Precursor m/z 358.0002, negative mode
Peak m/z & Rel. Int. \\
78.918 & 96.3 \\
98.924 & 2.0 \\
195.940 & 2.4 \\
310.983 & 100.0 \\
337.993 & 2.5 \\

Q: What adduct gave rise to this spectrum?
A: [M-H]-
Q: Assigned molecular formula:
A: C16H11BrFN3O
Q: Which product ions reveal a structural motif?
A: 78.918 = bromide
Q: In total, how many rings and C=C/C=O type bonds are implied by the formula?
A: 12
Q: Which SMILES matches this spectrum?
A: Fc1cc(Br)ccc1NC(=O)c1cccc(-n2cccn2)c1
Q: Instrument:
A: Bruker timsTOF Pro 2
Q: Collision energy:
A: 40 eV
Q: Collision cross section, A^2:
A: 186.6
